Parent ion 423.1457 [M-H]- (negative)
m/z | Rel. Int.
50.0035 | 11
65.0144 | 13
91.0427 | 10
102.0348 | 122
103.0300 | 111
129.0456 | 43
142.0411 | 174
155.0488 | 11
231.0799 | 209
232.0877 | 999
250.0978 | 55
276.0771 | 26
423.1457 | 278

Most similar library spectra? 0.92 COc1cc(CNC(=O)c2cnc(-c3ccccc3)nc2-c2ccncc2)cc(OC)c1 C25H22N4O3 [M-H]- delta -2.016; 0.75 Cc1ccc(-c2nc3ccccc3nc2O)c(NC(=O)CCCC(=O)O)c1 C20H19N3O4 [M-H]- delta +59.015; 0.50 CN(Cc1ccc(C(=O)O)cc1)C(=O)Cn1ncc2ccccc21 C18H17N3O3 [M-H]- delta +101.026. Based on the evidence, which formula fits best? C25H20N4O3. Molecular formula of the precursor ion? C25H19N4O3-. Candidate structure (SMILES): CCOC(=O)c1cccc(NC(=O)c2cnc(-c3ccccc3)nc2-c2ccncc2)c1. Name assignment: ETHYL 3-[2-PHENYL-4-(PYRIDIN-4-YL)PYRIMIDINE-5-AMIDO]BENZOATE. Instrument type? Orbitrap ID-X, MSn scans merged into one pseudo-MS2. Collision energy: stepped or merged NCE 20/30/40/60.
